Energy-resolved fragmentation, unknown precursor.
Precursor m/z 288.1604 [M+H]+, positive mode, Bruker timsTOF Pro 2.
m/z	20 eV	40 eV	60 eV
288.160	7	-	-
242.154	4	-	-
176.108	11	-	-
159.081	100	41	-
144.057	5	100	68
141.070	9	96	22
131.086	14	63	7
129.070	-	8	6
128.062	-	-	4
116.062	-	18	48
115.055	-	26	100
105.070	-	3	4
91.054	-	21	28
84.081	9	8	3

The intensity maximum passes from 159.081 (C11H11O+) at low energy to 115.055 (C9H7+) at high energy.
FORMULA	C17H21NO3
SMILES	Cc1ccccc1C1CC1C(=O)NC(C)(C(=O)O)C1CC1
NAME	2-cyclopropyl-2-{[2-(2-methylphenyl)cyclopropyl]formamido}propanoic acid
